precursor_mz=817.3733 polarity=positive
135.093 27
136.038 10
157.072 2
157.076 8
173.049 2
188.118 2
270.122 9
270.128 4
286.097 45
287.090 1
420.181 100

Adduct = [2M+Na]+
Formula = C21H24FN5O2
Precursor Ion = C42H48F2N10NaO4+
Smiles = Cc1cc(-c2noc(CCC(=O)N(C)C3CCCc4c3cnn4C)n2)ccc1F
Instrument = Bruker timsTOF Pro 2
Collision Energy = 60 eV
Ccs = 265.3
